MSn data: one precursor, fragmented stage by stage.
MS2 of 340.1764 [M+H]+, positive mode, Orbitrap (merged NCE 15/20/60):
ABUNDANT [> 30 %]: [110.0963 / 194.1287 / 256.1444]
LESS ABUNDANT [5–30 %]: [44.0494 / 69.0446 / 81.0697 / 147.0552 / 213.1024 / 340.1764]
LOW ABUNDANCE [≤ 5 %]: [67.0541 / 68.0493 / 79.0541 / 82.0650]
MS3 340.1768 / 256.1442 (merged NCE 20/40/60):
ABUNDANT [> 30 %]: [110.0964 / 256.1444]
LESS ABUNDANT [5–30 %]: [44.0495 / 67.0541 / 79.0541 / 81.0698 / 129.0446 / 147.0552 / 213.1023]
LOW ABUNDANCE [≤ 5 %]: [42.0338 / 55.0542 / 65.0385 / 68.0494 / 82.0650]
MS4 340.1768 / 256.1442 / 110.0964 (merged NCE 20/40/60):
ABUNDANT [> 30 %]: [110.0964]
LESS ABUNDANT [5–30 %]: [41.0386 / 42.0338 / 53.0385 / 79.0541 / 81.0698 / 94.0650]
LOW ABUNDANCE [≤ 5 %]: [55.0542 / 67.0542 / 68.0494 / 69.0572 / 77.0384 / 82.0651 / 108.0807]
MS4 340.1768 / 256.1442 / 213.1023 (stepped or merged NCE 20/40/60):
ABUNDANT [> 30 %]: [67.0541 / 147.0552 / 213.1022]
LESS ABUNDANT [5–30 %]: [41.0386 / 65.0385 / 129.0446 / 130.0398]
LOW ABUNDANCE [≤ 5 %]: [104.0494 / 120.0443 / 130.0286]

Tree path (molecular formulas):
C18H22N5O2+, minus C3H4N2O gives C15H18N3O+, minus C8H6N2O gives C7H12N+
C18H22N5O2+, minus C3H4N2O gives C15H18N3O+, minus C2H5N gives C13H13N2O+
Which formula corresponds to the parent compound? C18H21N5O2. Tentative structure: Cc1noc(CN2CCC(Cn3cnc4ccccc4c3=O)CC2)n1.
